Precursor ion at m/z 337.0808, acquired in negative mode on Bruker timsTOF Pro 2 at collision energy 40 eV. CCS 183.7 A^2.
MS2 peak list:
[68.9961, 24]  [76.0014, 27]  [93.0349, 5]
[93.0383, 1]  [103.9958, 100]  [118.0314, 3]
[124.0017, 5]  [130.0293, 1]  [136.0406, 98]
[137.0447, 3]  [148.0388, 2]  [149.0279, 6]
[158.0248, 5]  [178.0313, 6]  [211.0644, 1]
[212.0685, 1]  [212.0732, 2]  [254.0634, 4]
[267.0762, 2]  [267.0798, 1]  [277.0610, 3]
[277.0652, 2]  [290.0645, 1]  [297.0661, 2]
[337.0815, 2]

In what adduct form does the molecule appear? [M-H]-
Neutral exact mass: 338.0878
Which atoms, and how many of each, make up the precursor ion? C16H12F3N2O3-
Major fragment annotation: 178.0313 C9H5FNO2-, 136.0406 C7H6NO2-, 103.9958 C3F2NO-, 76.0014 C2F2N-, 68.9961 CF3-
Propose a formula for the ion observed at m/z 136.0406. C7H6NO2-
How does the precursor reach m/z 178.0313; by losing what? C7H7F2NO
What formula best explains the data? C16H13F3N2O3
IHD? 10
Q: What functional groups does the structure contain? amide, benzene ring, trifluoromethyl
SMILES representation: NC(=O)c1ccc(Oc2ccc(C(=O)NCC(F)(F)F)cc2)cc1
